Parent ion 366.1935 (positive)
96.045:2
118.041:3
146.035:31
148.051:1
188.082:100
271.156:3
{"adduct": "[M+H]+", "formula": "C20H23N5O2", "precursor_ion": "C20H24N5O2+", "fragments": "271.156 C15H19N4O+; 188.082 C10H10N3O+; 146.035 C7H4N3O+", "groups": "amide; pyridine; piperidine; pyrazole", "smiles": "CC(C)n1ncc2cc(C(=O)N3CCC(Oc4ccccn4)CC3)cnc21", "instrument": "Bruker timsTOF Pro 2", "collision_energy": "40 eV", "ccs": "192.7"}
